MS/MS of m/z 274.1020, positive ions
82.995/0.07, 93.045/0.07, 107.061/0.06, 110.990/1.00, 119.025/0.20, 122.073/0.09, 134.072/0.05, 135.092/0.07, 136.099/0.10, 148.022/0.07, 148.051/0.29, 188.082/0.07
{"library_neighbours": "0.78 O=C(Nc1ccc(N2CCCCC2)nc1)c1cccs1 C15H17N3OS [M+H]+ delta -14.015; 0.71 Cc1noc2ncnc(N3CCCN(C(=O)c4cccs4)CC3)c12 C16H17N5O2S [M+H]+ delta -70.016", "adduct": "[M+H]+", "formula": "C14H15N3OS", "smiles": "O=C(Nc1ccc(N2CCCC2)nc1)c1cccs1", "instrument": "Bruker timsTOF Pro 2", "collision_energy": "60 eV", "ccs": "164.5"}
